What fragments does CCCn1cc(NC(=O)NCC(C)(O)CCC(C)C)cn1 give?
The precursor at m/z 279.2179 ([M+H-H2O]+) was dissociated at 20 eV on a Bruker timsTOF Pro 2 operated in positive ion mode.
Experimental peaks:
strong (>30%): 128.144 [C8H18N+] 279.217 [C15H27N4O+]
medium (5-30%): 69.069 [C5H9+] 126.102 [C6H12N3+] 152.083 [C7H10N3O+] 154.123 [C9H16NO+]
Ion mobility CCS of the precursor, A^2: 179.8
